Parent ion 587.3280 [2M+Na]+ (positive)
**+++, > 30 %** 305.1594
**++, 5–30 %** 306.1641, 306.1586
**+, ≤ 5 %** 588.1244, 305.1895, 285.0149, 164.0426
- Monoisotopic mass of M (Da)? 282.1692
- Which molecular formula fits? C13H22N4O3
- Annotation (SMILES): C(CCNC(=O)NCc1nc(C)no1)C1CCCCO1
- Which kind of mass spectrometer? Bruker timsTOF Pro 2
- Collision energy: stepped 20/40/60 eV
- Collision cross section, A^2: 226.8
